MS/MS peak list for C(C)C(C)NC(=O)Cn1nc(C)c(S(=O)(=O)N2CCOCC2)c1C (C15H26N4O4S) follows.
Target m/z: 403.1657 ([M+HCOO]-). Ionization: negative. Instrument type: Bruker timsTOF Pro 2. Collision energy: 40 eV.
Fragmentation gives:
strong (>30%): 214.0654 [C8H12N3O2S-]
medium (5-30%): 173.0388 [C6H9N2O2S-] 258.0911 [C10H16N3O3S-] 172.0311 [C6H8N2O2S-]
weak (<5%): 109.0770 [C6H9N2-] 189.0341 244.0747 [C9H14N3O3S-]
Collision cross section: 193.4
